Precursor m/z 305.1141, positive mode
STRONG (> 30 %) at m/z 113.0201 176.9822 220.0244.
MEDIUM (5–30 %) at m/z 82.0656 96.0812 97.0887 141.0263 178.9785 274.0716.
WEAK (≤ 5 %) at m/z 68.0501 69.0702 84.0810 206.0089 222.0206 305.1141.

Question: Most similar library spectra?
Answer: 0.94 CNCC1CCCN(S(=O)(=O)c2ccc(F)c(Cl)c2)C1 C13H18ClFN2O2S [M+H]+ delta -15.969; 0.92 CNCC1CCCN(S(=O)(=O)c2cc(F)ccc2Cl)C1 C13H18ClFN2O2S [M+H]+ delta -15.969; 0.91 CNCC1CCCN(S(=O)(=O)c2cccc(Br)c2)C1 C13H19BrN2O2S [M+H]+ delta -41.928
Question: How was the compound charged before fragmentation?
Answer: [M+H]+
Question: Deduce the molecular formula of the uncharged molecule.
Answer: C13H18F2N2O2S
Question: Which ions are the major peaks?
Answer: 274.0716 C12H14F2NO2S+, 220.0244 C8H8F2NO2S+, 176.9822 C6H3F2O2S+, 113.0201 C6H3F2+, 97.0887 C6H11N+, 96.0812 C6H10N+, 82.0656 C5H8N+, 68.0501 C4H6N+
Question: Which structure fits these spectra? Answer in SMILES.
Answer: c1cc(S(=O)(=O)N2CCCC(CNC)C2)cc(F)c1F
Question: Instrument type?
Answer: Bruker timsTOF Pro 2
Question: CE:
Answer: 40 eV
Question: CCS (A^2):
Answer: 164.8
